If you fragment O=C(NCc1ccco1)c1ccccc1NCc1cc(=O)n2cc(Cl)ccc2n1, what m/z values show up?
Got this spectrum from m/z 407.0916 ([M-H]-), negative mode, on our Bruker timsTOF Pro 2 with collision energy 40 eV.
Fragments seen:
117.0443	19
127.0065	12
145.0403	58
151.0068	9
156.0454	9
159.0581	9
161.0384	16
215.0783	9
241.0567	24
241.0618	100
307.0381	18
310.0349	12
Ion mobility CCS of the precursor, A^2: 198.9
